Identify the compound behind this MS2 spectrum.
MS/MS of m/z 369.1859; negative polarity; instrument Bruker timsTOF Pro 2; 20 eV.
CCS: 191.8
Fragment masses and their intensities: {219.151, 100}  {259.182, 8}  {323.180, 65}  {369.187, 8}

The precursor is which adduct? [M+HCOO]-. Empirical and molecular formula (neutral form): C17H28N2O2S. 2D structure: CC(C)(C)C(NC(=O)NC(C)CS(C)=O)c1cccc(C)c1. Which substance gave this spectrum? 1-[2,2-dimethyl-1-(3-methylphenyl)propyl]-3-(1-methanesulfinylpropan-2-yl)urea.
